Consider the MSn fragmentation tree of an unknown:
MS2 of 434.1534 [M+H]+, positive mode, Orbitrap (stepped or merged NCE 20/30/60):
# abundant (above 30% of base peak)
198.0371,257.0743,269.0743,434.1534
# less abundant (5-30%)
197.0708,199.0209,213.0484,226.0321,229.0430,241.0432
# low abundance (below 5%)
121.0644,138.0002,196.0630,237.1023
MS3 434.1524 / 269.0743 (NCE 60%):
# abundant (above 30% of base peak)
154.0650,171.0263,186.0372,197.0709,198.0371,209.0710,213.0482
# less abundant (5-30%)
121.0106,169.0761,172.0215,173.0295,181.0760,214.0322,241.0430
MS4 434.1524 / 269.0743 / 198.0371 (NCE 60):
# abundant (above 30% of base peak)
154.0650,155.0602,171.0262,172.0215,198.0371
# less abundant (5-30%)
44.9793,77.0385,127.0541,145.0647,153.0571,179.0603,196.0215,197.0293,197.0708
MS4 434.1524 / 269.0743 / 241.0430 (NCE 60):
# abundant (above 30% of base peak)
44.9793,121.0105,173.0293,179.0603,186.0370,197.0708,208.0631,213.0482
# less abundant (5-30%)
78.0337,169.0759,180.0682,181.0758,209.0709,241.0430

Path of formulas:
C24H24N3O3S+, minus C9H11NO2 gives C15H13N2OS+, minus C3H5NO gives C12H8NS+
C24H24N3O3S+, minus C9H11NO2 gives C15H13N2OS+, minus C2H4 gives C13H9N2OS+
formula	C24H23N3O3S
name	N-[(6-ETHYL-5-OXO-5,6-DIHYDROPYRIDO[2,3-B][1,5]BENZOTHIAZEPIN-9-YL)METHYL]-2-(3-METHYLPHENOXY)ACETAMIDE
smiles	CCN1C(=O)c2cccnc2Sc2cc(CNC(=O)COc3cccc(C)c3)ccc21
